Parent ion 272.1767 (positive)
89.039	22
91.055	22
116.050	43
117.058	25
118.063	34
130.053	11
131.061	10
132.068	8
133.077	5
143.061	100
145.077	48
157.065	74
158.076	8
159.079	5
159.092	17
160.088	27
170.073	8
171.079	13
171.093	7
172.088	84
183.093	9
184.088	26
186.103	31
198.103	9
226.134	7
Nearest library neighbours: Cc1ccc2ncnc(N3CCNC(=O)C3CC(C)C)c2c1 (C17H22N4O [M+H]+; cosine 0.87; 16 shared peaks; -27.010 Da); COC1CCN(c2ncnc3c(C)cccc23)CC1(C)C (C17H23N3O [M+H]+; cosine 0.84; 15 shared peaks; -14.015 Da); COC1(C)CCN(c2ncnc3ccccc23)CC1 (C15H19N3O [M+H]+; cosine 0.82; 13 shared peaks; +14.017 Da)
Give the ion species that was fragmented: [M+H]+
Determine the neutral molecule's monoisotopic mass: 271.1685
Neutral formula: C16H21N3O
Groups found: alcohol; benzene ring; piperidine; pyrimidine
Annotated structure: Cc1ccc2ncnc(N3CCCC(CCO)C3)c2c1
Which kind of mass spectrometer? Bruker timsTOF Pro 2
Energy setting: 60 eV
Collision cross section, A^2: 160.6
